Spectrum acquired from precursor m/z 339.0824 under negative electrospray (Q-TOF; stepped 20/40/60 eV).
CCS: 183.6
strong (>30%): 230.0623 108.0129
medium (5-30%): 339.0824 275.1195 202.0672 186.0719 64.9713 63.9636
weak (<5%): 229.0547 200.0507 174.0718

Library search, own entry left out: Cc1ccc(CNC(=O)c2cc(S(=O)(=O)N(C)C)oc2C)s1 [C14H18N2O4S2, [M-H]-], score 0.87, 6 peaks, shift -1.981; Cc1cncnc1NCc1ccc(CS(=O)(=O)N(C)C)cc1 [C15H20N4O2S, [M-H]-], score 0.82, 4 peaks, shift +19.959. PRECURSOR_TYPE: [M-H]-. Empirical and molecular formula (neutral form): C15H17FN2O4S. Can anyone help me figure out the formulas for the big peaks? 230.0623 C13H9FNO2-, 202.0672 C12H9FNO-, 108.0129 C2H6NO2S-. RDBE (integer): 8. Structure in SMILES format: Cc1cc(NC(=O)c2cc(S(=O)(=O)N(C)C)oc2C)ccc1F.
